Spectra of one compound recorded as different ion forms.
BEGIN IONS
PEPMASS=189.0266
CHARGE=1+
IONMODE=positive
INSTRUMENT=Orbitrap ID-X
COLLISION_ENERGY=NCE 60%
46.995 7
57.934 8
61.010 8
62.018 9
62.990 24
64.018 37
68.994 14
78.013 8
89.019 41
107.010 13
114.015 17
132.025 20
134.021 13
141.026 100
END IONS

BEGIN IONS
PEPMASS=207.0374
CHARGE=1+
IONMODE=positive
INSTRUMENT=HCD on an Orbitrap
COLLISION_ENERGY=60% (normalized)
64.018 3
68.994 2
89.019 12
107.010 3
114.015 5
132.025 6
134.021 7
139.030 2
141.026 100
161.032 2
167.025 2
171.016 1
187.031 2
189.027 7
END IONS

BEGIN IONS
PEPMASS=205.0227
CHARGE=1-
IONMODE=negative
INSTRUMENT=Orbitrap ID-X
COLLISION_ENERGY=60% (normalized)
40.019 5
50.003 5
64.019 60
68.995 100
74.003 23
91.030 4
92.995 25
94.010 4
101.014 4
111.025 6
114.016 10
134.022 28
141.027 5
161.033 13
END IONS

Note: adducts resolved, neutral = 206.0299 from 189.0266 as [M+H-H2O]+, 206.0301 from 207.0374 as [M+H]+, 206.0300 from 205.0227 as [M-H]-.
Formula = C7H5F3N2O2
Fragments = from the [M-H]- precursor, 161.033 C6H4F3N2-; 141.027 C6H3F2N2-; 101.014 C6HN2-; 74.003 C5N-; 68.995 CF3-
Smiles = Nc1nccc(C(F)(F)F)c1C(=O)O
Name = 2-AMINO-4-(TRIFLUOROMETHYL)NICOTINIC ACID
